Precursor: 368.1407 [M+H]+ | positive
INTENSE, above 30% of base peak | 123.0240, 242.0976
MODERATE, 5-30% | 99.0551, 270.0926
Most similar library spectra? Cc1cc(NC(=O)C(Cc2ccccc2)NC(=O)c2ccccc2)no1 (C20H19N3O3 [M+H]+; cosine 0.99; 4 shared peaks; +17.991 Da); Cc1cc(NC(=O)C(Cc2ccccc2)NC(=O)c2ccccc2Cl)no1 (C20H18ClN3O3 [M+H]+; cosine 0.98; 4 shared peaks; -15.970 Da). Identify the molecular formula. C20H18FN3O3. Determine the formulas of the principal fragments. 270.0926 C16H13FNO2+, 242.0976 C15H13FNO+, 123.0240 C7H4FO+, 99.0551 C4H7N2O+. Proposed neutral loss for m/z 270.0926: C4H6N2O. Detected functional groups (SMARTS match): amide, benzene ring, aryl fluoride. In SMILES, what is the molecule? O=C(Nc1cc(C)on1)C(Cc1ccccc1)NC(=O)c1ccc(F)cc1. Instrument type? Orbitrap ID-X. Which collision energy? NCE 20%.
